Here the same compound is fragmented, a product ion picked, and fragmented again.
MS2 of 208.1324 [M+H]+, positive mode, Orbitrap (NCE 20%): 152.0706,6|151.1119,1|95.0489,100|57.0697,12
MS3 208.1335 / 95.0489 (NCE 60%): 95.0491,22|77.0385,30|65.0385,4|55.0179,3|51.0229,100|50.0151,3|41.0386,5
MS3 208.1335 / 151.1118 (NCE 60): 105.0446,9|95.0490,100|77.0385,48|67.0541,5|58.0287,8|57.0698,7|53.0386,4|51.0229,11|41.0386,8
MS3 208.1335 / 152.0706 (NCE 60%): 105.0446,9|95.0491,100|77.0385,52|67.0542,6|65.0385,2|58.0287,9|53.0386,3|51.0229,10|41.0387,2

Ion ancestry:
C12H18NO2+, minus C6H11NO gives C6H7O+
C12H18NO2+, minus C2H3NO gives C10H15O+
C12H18NO2+, minus C4H8 gives C8H10NO2+
FORMULA: C12H17NO2
SMILES: CCC(C)c1ccccc1OC(=O)NC
NAME: Fenobucarb
